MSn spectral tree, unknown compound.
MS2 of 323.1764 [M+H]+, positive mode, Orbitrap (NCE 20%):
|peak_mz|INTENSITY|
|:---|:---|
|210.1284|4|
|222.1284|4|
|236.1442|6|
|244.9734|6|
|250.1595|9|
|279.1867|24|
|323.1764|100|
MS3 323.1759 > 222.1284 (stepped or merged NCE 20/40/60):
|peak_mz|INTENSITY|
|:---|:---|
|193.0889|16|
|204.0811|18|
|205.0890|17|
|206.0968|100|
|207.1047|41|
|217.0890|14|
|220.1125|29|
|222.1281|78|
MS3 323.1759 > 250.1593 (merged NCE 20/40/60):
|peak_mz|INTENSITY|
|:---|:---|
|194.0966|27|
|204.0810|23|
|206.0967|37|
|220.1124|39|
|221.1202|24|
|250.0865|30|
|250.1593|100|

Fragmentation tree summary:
C20H23N2O2+ -(C4H7NO2)-> C16H16N+
C20H23N2O2+ -(C2H3NO2)-> C18H20N+
{"formula": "C20H22N2O2", "smiles": "CCC12C=C(C(=O)O)n3c4c(c5ccccc53)CCN(CCC1)C42", "name": "Apovincaminic acid"}
